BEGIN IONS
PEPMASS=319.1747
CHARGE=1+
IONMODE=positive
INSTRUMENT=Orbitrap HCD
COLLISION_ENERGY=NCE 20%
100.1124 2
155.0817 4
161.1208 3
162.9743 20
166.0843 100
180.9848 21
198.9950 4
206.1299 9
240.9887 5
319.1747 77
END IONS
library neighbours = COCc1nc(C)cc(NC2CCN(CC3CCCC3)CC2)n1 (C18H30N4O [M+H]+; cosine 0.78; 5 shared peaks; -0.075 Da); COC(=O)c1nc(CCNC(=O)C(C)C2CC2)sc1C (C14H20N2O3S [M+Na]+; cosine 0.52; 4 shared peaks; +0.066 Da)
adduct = [M+H]+
candidate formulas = C14H21F3N4O (+2.1 ppm), C11H23ClN8O (-2.9 ppm), C12H18N10O (+2.9 ppm), C16H27FO3S (+2.9 ppm); 14 CHNOPSFCl formulas within 5 ppm
formula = C14H21F3N4O
fragments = 206.1299 C11H16N3O+; 166.0843 C7H11F3N+
smiles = CC(C)n1ccc(C(=O)NC2CCCN(CC(F)(F)F)C2)n1
